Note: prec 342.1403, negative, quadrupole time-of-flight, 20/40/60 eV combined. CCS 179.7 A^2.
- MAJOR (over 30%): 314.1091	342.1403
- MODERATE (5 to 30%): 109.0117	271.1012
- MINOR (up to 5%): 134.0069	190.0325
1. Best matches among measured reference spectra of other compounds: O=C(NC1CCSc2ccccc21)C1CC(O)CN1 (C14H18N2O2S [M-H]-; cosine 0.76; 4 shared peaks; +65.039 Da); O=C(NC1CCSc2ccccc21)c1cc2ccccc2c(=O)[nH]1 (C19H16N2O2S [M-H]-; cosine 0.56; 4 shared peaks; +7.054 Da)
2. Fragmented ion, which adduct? [M-H]-
3. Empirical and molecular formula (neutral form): C17H21N5OS
4. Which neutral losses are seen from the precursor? C2H4 (ethylene) to 314.1091
5. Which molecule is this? 1-(3,4-dihydro-2H-1-benzothiopyran-4-yl)-3-methyl-3-({5H,6H,7H-pyrrolo[2,1-c][1,2,4]triazol-3-yl}methyl)urea
6. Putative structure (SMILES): CN(Cc1nnc2n1CCC2)C(=O)NC1CCSc2ccccc21
